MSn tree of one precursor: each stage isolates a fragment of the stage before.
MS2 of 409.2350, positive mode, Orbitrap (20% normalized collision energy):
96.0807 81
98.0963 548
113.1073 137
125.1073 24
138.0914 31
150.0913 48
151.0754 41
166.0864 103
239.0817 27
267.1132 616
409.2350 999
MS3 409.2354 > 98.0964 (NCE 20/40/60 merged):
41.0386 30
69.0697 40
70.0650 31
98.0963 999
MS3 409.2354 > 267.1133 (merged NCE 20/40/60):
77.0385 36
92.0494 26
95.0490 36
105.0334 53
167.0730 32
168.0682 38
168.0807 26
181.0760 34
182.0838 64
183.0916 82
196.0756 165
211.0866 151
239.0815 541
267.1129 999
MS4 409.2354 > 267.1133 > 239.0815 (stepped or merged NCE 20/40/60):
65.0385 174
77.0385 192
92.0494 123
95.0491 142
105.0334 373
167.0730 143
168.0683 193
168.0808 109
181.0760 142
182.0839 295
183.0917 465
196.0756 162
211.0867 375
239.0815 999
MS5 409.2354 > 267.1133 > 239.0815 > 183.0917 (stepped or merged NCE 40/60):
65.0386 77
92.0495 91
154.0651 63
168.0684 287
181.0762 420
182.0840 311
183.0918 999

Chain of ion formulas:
C22H29N6O2+ -(C16H17N5O2)-> C6H12N+
{"adduct": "[M+H]+", "formula": "C22H28N6O2", "smiles": "CCOc1cc(CNCC2CCNCC2)ccc1Oc1nnnn1-c1ccccc1"}
